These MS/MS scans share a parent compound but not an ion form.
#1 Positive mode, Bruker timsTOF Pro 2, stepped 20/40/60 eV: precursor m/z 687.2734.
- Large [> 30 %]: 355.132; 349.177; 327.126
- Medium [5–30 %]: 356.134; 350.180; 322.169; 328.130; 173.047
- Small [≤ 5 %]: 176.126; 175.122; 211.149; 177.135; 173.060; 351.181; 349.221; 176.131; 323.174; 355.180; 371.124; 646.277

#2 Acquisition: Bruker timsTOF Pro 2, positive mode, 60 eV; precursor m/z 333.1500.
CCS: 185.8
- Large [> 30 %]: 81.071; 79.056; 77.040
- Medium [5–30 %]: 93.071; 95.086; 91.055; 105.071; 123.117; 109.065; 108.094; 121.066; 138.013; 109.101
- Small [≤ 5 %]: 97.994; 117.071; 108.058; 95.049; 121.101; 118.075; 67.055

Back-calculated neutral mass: 332.1421 from 687.2734 as [2M+Na]+, 332.1427 from 333.1500 as [M+H]+.
Formula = C15H20N6OS
Fragments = from the [2M+Na]+ precursor, 355.132 C15H20N6NaOS+
Smiles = CC(C)=CC1C(C(=O)NCc2nc(-c3nn[nH]n3)cs2)C1(C)C
